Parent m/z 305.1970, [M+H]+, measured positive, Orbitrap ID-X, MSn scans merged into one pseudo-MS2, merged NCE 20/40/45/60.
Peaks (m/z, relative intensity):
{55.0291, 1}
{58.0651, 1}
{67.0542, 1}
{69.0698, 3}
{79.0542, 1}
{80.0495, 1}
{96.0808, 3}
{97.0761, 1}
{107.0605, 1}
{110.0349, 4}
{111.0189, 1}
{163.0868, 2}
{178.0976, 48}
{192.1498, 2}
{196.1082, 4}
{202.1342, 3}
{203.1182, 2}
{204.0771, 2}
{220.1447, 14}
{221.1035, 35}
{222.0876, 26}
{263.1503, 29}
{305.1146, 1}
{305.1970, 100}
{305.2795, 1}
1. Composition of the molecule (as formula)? C16H24N4O2
2. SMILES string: CCCn1c(=O)c2[nH]c(C3CCCC3)nc2n(CCC)c1=O
3. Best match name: 1,3-dipropyl-8-cyclopentylxanthine [dpcpx]
